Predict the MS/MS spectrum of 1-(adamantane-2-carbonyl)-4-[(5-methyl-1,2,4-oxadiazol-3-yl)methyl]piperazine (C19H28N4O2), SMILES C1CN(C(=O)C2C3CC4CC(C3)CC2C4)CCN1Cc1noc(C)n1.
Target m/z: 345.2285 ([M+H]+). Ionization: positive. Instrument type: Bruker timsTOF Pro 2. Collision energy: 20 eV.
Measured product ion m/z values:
99.092 4 C5H11N2+
135.117 35 C10H15+
163.112 3 C11H15O+
181.109 2 C8H13N4O+
183.125 78 C8H15N4O+
261.197 15 C16H25N2O+
345.229 100 C19H29N4O2+
